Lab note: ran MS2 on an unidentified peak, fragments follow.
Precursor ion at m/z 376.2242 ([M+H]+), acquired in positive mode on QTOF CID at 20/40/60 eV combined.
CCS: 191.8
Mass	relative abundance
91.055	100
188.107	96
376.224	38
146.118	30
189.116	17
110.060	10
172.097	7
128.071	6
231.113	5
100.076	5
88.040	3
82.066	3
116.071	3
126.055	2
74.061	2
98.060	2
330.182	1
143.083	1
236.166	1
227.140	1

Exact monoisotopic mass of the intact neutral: 375.2158
Which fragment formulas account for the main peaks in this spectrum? 188.107 C12H14NO+, 146.118 C7H16NO2+, 91.055 C7H7+
Neutral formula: C20H29N3O4
What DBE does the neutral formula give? 8
Propose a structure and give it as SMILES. CCOCC1CN(C(=O)NC2CC(=O)N(Cc3ccccc3)C2C)CCO1
